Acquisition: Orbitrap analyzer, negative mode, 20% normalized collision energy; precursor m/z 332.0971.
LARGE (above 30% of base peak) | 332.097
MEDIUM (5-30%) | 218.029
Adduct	[M-H]-
Candidate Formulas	C12H22F3NO2S2 (-0.1 ppm), C14H20FNO5S (-0.7 ppm), C7H15ClF3N9O (+1.1 ppm), C15H16FN5OS (-4.8 ppm); 32 CHNOPSFCl formulas within 5 ppm
Formula	C14H20FNO5S
Groups	alcohol, sulfonamide, benzene ring, aryl fluoride
Smiles	CCOc1ccc(S(=O)(=O)NCC2(O)CCOCC2)cc1F
